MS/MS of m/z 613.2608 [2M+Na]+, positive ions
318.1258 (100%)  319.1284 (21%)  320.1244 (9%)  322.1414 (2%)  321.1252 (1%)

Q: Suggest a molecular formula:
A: C14H21N3O2S
Q: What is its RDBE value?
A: 6
Q: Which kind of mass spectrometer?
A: Bruker timsTOF Pro 2
Q: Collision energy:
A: stepped 20/40/60 eV
Q: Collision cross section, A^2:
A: 251.0
